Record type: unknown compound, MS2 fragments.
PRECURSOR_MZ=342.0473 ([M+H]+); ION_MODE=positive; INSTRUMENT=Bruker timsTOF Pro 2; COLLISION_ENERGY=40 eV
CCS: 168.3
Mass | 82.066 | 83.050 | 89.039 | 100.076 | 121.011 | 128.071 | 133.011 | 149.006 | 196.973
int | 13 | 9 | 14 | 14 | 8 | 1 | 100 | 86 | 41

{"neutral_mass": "341.0392", "precursor_ion": "C14H16NO5S2+", "fragments": "196.973 C8H5O2S2+, 133.011 C8H5S+, 100.076 C5H10NO+, 83.050 C5H7O+, 82.066 C5H8N+", "formula": "C14H15NO5S2", "rdbe": "8", "groups": "carboxylic acid, sulfonamide, benzene ring, thiophene", "smiles": "O=C(O)C(NS(=O)(=O)c1csc2ccccc12)C1CCOC1"}
